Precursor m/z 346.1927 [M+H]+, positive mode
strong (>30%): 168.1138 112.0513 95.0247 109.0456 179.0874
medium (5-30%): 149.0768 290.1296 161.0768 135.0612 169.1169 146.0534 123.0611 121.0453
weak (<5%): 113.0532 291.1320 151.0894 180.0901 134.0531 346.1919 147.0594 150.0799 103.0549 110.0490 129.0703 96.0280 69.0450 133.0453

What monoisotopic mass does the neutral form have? 345.1853. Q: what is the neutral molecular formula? C19H24FN3O2. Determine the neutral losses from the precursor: C4H8 (butene) to 290.1296. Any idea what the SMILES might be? CC(C)(C)n1cc(C(=O)NC2(c3cccc(F)c3)CCOCC2)cn1. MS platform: Bruker timsTOF Pro 2. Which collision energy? stepped 20/40/60 eV. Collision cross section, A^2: 185.9.
